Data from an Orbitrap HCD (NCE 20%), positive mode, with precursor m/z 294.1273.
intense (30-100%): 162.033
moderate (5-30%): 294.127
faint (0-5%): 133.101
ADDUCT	[M+H]+
CANDIDATE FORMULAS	C14H19N3O2S (+0.8 ppm), C14H16F5N (-0.9 ppm), C22H15N (-1.5 ppm); 13 CHNOPSFCl formulas within 5 ppm
FORMULA	C14H19N3O2S
PRECURSOR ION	C14H20N3O2S+
FRAGMENTS	162.033 C4H8N3O2S+
SMILES	Cc1cc(C)cc(C(C)NS(=O)(=O)c2cn(C)cn2)c1
